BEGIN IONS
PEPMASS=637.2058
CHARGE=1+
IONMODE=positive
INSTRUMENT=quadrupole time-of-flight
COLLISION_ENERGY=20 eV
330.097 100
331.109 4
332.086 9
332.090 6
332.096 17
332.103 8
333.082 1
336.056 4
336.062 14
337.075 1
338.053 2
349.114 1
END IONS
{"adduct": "[2M+Na]+", "neutral_mass": "307.1088", "formula": "C15H18ClN3O2", "rdbe": "8"}
